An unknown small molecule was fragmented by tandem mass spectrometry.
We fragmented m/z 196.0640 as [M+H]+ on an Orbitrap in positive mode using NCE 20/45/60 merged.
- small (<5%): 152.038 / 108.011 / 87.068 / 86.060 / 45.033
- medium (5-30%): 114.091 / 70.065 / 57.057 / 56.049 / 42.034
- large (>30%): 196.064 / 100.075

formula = C6H13NO4S
smiles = O=S(=O)(O)CCN1CCOCC1
name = MES
